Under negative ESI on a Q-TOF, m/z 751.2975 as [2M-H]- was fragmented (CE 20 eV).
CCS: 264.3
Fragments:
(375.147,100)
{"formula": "C21H20N4O3"}
